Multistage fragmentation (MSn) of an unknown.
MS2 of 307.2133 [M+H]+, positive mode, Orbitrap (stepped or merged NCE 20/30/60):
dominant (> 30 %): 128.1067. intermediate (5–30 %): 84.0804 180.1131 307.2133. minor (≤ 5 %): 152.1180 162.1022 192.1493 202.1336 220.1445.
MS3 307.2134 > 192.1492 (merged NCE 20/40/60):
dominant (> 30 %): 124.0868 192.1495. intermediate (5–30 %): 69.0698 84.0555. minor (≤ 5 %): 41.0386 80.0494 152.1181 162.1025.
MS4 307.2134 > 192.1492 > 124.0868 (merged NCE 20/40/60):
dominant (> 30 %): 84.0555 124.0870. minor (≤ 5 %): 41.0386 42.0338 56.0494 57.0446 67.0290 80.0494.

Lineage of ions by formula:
C16H27N4O2+ -(C5H9NO2)-> C11H18N3+ -(C5H8)-> C6H10N3+
FORMULA	C16H26N4O2
SMILES	CC(C)(C(=O)Nc1cc(C2CCCC2)[nH]n1)N1CCOCC1
